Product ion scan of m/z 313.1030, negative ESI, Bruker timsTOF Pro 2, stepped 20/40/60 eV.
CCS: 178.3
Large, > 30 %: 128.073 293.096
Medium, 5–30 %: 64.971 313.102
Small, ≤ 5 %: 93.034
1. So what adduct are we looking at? [M-H]-
2. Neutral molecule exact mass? 314.1100
3. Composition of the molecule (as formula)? C14H19FN2O3S
4. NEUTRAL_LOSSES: FH (hydrogen fluoride) to 293.096
5. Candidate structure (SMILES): C1(NS(=O)(=O)c2ccc(F)c(NC(C)=O)c2)CCCC1C
